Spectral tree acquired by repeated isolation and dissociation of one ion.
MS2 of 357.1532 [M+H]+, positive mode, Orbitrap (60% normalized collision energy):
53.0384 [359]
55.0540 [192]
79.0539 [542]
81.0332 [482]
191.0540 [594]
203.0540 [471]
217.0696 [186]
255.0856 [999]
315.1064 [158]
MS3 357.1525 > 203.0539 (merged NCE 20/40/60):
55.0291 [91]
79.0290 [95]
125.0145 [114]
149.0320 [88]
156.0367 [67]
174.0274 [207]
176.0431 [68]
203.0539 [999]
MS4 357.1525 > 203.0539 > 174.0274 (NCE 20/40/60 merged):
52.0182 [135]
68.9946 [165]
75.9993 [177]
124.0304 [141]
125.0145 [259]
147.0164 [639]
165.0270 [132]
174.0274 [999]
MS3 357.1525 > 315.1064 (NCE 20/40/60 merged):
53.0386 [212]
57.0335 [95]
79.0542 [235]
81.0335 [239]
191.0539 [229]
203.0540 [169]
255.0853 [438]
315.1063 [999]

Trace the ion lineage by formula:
C16H20F3N4O2+ -(C9H14O2)-> C7H6F3N4+ -(CH3N)-> C6H3F3N3+
C16H20F3N4O2+ -(C3H6)-> C13H14F3N4O2+
formula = C16H19F3N4O2
class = Amines
name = Ketohexokinase inhibitor 1
smiles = CC1CCN1c1nc(N2CC3C(CC(=O)O)C3C2)cc(C(F)(F)F)n1
